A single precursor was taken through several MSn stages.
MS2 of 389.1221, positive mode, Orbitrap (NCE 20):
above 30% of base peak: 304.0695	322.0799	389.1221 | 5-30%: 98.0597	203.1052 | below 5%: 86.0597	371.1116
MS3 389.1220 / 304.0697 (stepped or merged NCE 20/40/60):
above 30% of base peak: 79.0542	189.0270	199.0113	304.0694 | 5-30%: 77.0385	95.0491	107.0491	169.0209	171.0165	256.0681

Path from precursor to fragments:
C19H16F3N4O2+, minus C4H7NO gives C15H9F3N3O+
1. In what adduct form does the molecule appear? [M+H]+
2. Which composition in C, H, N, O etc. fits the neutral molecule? C19H15F3N4O2
3. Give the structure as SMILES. FC(F)(F)c1ncc(C(=O)Nc2cccc(CN3CCCC3=O)c2)cc1C#N
